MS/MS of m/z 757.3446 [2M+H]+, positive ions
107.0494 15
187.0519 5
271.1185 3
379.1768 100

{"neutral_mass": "378.1692", "formula": "C21H22N4O3", "precursor_ion": "C42H45N8O6+", "smiles": "Cc1nnc(-c2cccc(C(=O)N3CCN(Cc4cccc(O)c4)CC3)c2)o1", "instrument": "Bruker timsTOF Pro 2", "collision_energy": "20/40/60 eV combined", "ccs": "268.7"}
